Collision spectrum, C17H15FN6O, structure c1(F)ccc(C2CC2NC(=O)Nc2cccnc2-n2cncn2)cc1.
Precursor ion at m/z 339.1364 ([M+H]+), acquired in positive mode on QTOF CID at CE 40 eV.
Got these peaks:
weak (below 5%): [82.0655; 134.0351 [C6H4N3O+]; 153.0719; 158.1176]
medium (5-30%): [93.0453; 107.0603; 108.0559 [C5H6N3+]; 109.0453 [C7H6F+]; 115.0546 [C9H7+]; 119.0248 [C6H3N2O+]; 133.0485; 145.0516]
strong (above 30% of base peak): [135.0667; 161.0466; 162.0782; 188.0576 [C8H6N5O+]]
